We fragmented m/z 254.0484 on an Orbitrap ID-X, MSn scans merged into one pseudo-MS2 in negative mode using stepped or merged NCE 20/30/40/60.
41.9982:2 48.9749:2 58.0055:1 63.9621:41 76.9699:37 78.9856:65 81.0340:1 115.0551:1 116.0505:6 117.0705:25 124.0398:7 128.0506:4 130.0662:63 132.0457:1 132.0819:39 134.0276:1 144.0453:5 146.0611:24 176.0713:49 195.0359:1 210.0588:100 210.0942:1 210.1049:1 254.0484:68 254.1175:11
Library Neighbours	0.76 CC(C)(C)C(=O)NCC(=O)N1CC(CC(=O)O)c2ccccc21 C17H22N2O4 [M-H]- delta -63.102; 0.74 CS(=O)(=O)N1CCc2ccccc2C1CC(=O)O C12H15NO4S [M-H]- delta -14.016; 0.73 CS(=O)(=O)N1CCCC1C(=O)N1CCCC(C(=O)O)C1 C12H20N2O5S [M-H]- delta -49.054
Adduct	[M-H]-
Formula	C11H13NO4S
Precursor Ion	C11H12NO4S-
Neutral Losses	CO2 (carbon dioxide) to 210.0588
Groups	carboxylic acid; aniline nitrogen; sulfonamide; benzene ring
Smiles	CS(=O)(=O)N1CC(CC(=O)O)c2ccccc21
